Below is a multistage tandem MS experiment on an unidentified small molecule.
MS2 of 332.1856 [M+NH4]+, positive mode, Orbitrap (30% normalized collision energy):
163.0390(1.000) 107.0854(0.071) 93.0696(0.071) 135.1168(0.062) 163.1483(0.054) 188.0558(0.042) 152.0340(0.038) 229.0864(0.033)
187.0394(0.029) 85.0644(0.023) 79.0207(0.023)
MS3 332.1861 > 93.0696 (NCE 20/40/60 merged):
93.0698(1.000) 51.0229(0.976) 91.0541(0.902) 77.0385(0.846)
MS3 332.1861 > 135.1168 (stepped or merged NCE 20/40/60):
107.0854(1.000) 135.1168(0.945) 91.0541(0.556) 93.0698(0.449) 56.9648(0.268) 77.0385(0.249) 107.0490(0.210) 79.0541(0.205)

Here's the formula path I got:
C19H26NO4+ -(C12H17NO4)-> C7H9+
C19H26NO4+ -(C9H11NO4)-> C10H15+
formula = C19H22O4
np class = Shikimates and Phenylpropanoids; Coumarins; Simple coumarins
smiles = CC(C)=CC(O)CC(C)=CCOc1ccc2ccc(=O)oc2c1
name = Anisocoumarin h
